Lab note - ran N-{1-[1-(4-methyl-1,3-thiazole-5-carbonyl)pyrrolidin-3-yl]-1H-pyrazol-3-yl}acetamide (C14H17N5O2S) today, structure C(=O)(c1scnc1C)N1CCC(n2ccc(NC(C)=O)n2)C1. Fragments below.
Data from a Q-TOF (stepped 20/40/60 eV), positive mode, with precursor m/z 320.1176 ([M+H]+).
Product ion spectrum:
126.0011:999[C5H4NOS+] 278.1074:363[C12H16N5OS+] 98.0060:210[C4H4NS+] 320.1179:189[C14H18N5O2S+] 70.9949:124 221.1038:108[C10H13N4O2+] 195.0591:85[C9H11N2OS+] 302.1073:76[C14H16N5OS+] 179.0929:48[C8H11N4O+] 108.0561:26[C5H6N3+]
